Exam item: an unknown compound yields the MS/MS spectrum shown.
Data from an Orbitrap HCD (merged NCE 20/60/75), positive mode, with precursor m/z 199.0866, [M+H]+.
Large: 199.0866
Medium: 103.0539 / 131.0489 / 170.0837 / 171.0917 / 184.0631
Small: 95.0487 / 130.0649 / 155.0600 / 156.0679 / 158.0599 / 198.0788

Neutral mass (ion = [M+H]+): 199.0866 - 1.0073 = 198.0793 Da.
Formula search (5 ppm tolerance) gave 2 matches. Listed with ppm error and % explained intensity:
C12H10N2O +0.1 ppm, 100%
C4H12ClFN6 -1.4 ppm, 32%
m/z 171.0917 fits C12H10N2O (as C11H11N2+) and rules out C4H12ClFN6.
Top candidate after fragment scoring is C12H10N2O at +0.1 ppm with RDBE 9.
Annotated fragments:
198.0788 C12H10N2O+, loss of H
184.0631 C11H8N2O+, loss of a methyl radical (CH3)
171.0917 C11H11N2+, loss of carbon monoxide (CO)
170.0837 C11H10N2+, loss of CHO
156.0679 C10H8N2+, loss of C2H3O
155.0600 C10H7N2+, loss of C2H4O
Taxa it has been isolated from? Peganum harmala, Passiflora incarnata, Passiflora sexflora and others
Answer: Harmol; C12H10N2O; Cc1[nH]ccc2c1[nH]c1cc(=O)ccc12
